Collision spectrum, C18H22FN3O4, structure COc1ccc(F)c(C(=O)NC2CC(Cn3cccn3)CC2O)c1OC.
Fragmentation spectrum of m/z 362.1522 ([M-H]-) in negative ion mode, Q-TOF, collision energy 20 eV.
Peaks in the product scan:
"67.0303","11" = C3H3N2-; "95.0299","2" = C6H4F-; "138.0559","11" = C7H8NO2-; "178.0972","3" = C9H12N3O-; "206.0931","100" = C10H12N3O2-
CCS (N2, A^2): 189.0
